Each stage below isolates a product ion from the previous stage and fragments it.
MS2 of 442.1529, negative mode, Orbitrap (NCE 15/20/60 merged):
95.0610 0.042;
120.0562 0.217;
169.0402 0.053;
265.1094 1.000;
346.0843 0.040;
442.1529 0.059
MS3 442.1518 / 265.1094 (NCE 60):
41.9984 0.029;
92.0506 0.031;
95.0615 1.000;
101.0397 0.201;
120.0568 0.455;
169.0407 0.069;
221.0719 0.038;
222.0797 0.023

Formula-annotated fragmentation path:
C24H20N5O4-, minus C9H7NO3 gives C15H13N4O-
Which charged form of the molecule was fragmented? [M-H]-. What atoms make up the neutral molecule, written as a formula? C24H21N5O4. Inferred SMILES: Cc1cc(C)n(-c2nc(-c3ccccc3)cc(=O)n2CC(=O)Nc2ccc3c(c2)OCO3)n1.
